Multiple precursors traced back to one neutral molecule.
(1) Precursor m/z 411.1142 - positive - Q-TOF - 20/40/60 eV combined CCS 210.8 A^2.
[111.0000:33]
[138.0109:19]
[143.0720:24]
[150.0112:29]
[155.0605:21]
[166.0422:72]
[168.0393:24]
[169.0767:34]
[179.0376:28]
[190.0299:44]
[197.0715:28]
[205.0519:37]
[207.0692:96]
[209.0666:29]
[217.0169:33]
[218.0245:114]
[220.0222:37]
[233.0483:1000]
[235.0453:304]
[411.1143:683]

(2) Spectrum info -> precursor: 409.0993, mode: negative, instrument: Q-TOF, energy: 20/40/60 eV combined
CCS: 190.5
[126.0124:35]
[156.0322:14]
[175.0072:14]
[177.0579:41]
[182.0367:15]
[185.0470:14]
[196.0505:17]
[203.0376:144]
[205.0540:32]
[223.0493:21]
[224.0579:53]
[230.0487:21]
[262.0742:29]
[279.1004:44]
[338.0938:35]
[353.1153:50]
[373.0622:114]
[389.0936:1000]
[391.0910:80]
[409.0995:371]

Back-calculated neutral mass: 410.1069 from 411.1142 as [M+H]+; 410.1066 from 409.0993 as [M-H]-.
Q: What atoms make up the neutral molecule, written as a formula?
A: C20H16ClFN6O
Q: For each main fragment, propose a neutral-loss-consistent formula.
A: from the [M-H]- precursor, 389.0936 C20H14ClN6O-; 373.0622 C19H10ClN6O-; 353.1153 C20H13N6O-; 279.1004 C14H11N6O-; 203.0376 C9H4FN4O-
Q: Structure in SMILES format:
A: CCc1c(C(=O)Nc2cc(-c3nc[nH]n3)ccc2F)cnn1-c1cccc(Cl)c1
